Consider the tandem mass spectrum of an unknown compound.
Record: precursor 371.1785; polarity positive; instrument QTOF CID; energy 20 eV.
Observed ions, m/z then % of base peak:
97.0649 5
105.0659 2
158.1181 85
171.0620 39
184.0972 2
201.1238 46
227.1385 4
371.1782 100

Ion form [M+H]+; neutral M computed as 371.1785 - 1.0073 = 370.1712.
Taking C18H24F2N2O4 from the 74 candidates at 10 ppm (+2.2 ppm error, RDBE 7).
Key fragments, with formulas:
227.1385 C11H19N2O3+, loss of C7H6F2O
201.1238 C9H17N2O3+, loss of C9H8F2O
171.0620 C9H9F2O+, loss of C9H16N2O3
158.1181 C8H16NO2+, loss of C10H9F2NO2
97.0649 C6H9O+, loss of C12H16F2N2O3
Substructures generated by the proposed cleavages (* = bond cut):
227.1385 *C(C)NC(=O)N1CCOC2(CCOCC2)C1
201.1238 *NC(=O)N1CCOC2(CCOCC2)C1
171.0620 *C(C)c1ccc(OC(F)F)cc1
158.1181 *N1CCOC2(CCOCC2)C1
ID: CC(NC(=O)N1CCOC2(CCOCC2)C1)c1ccc(OC(F)F)cc1  FORMULA: C18H24F2N2O4
